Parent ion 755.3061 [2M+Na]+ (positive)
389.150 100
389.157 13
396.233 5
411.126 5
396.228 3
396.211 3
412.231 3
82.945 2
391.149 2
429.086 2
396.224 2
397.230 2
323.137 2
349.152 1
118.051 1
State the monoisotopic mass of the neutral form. 366.1580. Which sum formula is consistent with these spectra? C21H22N2O4. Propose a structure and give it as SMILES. CC(=O)N1CCc2ccccc2C1CC(=O)NCc1cccc(C(=O)O)c1. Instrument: Bruker timsTOF Pro 2. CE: 40 eV. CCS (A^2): 266.1.
